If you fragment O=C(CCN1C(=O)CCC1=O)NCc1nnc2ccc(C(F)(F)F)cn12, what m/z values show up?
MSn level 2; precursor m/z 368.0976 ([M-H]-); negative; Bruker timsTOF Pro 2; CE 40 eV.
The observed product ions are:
Big peaks (>30%) at m/z 98.025,186.030.
Mid-size peaks (5-30%) at m/z 126.010,146.017.
Small peaks (<5%) at m/z 119.003,166.023,308.077.
